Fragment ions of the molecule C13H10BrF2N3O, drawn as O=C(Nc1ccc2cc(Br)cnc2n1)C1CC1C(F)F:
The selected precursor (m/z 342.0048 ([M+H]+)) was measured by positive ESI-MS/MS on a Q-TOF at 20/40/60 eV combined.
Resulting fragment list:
strong (>30%): 223.9823 [C8H7BrN3+] 342.0054 [C13H11BrF2N3O+]
medium (5-30%): 71.0302 [C4H4F+] 91.0360 [C4H5F2+] 119.0308 [C5H5F2O+] 145.0640 206.9560 224.9759 273.9979 [C12H9BrN3+] 294.0050 301.9929 [C13H9BrN3O+] 321.9989 [C13H10BrFN3O+]
CCS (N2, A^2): 167.8
